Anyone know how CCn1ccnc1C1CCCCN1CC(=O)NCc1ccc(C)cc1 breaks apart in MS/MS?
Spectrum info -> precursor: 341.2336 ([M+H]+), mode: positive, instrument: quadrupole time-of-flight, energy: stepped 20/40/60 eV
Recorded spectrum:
245.1653: 1000; 96.0811: 560; 105.0703: 324; 97.0771: 262;
220.1447: 123; 192.1499: 122; 341.2337: 71; 79.0548: 28
Ion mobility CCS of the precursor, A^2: 190.5
